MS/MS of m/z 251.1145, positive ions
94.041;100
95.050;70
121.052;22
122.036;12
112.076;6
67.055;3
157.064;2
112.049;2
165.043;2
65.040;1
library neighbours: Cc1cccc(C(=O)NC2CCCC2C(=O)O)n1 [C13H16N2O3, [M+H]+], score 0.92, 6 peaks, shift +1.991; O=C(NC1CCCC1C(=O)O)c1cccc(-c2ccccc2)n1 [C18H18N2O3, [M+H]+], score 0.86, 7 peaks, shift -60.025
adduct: [M+H]+
neutral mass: 250.1066
candidate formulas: C8H15FN4O4 (-2.0 ppm), C11H14N4O3 (+2.5 ppm), C9H16F2N4S (+3.4 ppm), C10H18O7 (+7.9 ppm), C11H17ClF2N2 (+9.6 ppm); 12 CHNOPSFCl formulas within 10 ppm
formula: C11H14N4O3
fragments: 122.036 C5H4N3O+, 121.052 C5H5N4+, 112.076 C6H10NO+, 95.050 C6H7O+, 94.041 C4H4N3+
smiles: Nc1nccnc1C(=O)NC1CCCC1C(=O)O
instrument: Bruker timsTOF Pro 2
collision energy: 40 eV
ccs: 161.1
